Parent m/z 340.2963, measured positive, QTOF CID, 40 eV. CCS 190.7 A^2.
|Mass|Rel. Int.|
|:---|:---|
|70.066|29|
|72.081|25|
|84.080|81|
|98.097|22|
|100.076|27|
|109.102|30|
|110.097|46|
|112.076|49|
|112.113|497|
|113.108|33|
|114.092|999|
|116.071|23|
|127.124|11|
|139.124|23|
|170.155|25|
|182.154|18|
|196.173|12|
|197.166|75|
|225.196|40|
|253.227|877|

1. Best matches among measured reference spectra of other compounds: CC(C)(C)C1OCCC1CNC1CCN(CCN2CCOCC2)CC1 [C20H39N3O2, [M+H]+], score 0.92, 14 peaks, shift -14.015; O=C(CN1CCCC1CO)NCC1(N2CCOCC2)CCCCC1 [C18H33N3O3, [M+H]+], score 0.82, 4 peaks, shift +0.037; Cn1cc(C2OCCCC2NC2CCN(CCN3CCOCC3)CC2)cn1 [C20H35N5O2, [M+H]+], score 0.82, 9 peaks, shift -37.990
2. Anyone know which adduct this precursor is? [M+H]+
3. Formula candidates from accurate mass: C19H37N3O2 (+1.3 ppm), C12H34FN9O (+5.9 ppm), C17H36F3N3 (+8.5 ppm), C15H33N9 (+9.2 ppm), C14H35F2N7 (-9.4 ppm)
4. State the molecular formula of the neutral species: C19H37N3O2
5. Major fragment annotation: 253.227 C15H29N2O+; 197.166 C11H21N2O+; 114.092 C6H12NO+; 112.113 C7H14N+; 84.080 C5H10N+
6. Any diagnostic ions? 100.076 = methylene-morpholinium, 84.080 = tetrahydropyridinium (piperidine type)
7. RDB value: 3
8. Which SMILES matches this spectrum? CC(C)C1OCCC1CNC1CCN(CCN2CCOCC2)CC1
